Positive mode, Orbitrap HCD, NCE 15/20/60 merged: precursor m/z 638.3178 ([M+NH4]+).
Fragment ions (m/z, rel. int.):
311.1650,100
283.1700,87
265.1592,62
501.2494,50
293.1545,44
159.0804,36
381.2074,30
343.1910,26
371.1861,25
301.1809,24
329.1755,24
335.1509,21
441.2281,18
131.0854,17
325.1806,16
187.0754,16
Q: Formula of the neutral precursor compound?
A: C32H44O12
Q: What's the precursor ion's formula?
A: C32H48NO12+
Q: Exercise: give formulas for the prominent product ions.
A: 501.2494 C28H37O8+, 441.2281 C26H33O6+
Q: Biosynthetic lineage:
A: Terpenoids / Diterpenoids
Q: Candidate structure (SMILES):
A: C=C1C(OC(C)=O)C(OC(=O)C(C)C)C(=O)C(C)(C)C=CC(C)C(=O)C2(OC(C)=O)CC(C)C(OC(C)=O)C2C1OC(C)=O
Q: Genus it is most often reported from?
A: Euphorbia
